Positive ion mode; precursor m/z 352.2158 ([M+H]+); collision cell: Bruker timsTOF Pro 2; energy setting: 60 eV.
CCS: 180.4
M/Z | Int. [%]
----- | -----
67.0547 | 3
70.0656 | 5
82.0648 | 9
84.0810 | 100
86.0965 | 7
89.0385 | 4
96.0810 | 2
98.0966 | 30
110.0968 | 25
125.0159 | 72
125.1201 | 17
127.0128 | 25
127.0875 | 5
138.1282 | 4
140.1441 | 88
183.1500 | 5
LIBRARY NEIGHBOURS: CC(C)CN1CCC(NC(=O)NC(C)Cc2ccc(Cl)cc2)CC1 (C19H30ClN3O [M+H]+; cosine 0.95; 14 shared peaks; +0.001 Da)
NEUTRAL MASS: 351.2077
FORMULA: C19H30ClN3O
PRECURSOR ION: C19H31ClN3O+
FRAGMENTS: 140.1441 C9H18N+, 125.0159 C7H6Cl+, 110.0968 C7H12N+, 98.0966 C6H12N+, 84.0810 C5H10N+
SMILES: CC(C)CN1CCC(NC(=O)NC(C)Cc2cccc(Cl)c2)CC1
